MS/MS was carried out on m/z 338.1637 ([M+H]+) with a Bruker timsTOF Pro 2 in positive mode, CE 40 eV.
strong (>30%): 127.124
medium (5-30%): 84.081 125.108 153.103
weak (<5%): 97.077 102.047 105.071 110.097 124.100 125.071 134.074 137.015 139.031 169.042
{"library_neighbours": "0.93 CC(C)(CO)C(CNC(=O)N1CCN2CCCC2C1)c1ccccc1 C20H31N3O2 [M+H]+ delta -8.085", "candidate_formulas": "C17H24ClN3O2 (+2.1 ppm), C16H29Cl2NO2 (-3.3 ppm), C15H20F5N3 (-3.9 ppm), C12H25Cl2N7 (+4.7 ppm), C10H21ClFN9O (+6.7 ppm); 39 CHNOPSFCl formulas within 10 ppm", "formula": "C17H24ClN3O2", "fragments": "153.103 C8H13N2O+; 127.124 C7H15N2+; 125.108 C7H13N2+", "rdbe": "7", "smiles": "O=C(NC(COC)c1ccc(Cl)cc1)N1CCN2CCCC2C1"}
